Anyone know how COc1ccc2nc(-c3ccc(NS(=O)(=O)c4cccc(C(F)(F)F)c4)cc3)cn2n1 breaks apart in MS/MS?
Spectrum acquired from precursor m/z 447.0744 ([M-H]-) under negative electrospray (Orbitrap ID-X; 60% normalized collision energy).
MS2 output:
145.026 (420, C7H4F3-), 208.988 (999), 223.062 (523), 261.063 (124), 325.026 (628), 367.081 (125), 368.088 (223), 432.050 (197, C19H11F3N4O3S-)
